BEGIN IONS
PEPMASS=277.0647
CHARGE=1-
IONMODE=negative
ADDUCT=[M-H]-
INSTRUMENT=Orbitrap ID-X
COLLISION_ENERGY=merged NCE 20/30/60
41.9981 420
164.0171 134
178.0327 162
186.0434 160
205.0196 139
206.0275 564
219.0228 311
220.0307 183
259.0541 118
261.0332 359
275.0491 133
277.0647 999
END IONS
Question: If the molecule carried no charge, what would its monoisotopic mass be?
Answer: 278.0725
Question: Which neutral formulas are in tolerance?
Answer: C11H16F2N2S2 (-1.2 ppm), C14H7FN6 (+1.3 ppm), C13H14N2O3S (-1.9 ppm); 23 CHNOPSFCl formulas within 5 ppm
Question: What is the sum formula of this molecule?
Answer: C13H14N2O3S
Question: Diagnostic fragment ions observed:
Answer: 41.9981 = cyanate
Question: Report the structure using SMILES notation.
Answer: CC1(O)CN(C(=O)c2ccc3c(c2)NC(=O)CS3)C1
